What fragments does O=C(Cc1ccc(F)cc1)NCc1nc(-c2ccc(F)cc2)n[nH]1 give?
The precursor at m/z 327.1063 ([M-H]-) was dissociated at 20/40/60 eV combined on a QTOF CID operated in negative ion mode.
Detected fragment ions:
mz,intensity
120.0260,6
175.0553,6
191.0744,100
327.1055,30
Collision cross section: 190.0
